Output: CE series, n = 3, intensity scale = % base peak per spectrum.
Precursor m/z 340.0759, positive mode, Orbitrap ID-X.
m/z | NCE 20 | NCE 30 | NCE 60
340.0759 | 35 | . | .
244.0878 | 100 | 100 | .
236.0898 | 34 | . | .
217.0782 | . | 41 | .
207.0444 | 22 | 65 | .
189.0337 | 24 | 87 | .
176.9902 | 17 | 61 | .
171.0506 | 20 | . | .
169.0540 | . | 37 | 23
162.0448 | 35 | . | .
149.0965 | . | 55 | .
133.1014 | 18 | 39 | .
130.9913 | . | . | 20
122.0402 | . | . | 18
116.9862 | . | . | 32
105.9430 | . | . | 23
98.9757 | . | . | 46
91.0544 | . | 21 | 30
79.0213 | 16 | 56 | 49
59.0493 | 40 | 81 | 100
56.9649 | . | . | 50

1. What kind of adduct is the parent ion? [M+H-H2O]+
2. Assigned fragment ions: 130.9913 C3H3N2O2S+, 122.0402 C7H5FN+, 91.0544 C7H7+, 59.0493 C3H7O+
3. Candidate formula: C14H16FN3O5S
4. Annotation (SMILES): COCCn1cc(S(=O)(=O)Nc2c(F)ccc(C)c2C(=O)O)cn1
